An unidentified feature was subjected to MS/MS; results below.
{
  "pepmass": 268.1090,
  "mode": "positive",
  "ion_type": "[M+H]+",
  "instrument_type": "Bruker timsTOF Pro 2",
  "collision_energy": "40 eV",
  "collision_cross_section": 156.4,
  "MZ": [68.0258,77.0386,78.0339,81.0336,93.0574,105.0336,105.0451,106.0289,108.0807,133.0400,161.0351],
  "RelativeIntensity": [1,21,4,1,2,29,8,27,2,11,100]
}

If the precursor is [M+H]+, then M = 268.1090 - 1.0073 = 267.1017 Da.
19 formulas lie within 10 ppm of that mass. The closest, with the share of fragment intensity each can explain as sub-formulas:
C12H14FN3O3 -0.7 ppm, 100%
C15H13N3O2 +3.5 ppm, 100%
C12H17N3O2S -9.1 ppm, 100%
Result: C15H13N3O2 (+3.5 ppm, RDBE 11). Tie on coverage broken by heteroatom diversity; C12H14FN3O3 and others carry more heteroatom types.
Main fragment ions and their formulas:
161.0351 C8H5N2O2+, loss of C7H9N
133.0400 C7H5N2O+, loss of C8H9NO
105.0451 C6H5N2+, loss of C9H9NO2
105.0336 C7H5O+, loss of C8H9N3O
77.0386 C6H5+, loss of C9H9N3O2; phenyl
The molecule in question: 5-(furan-2-yl)-N-methyl-N-phenyl-1H-pyrazole-3-carboxamide (C15H13N3O2), SMILES CN(C(=O)c1cc(-c2ccco2)[nH]n1)c1ccccc1.
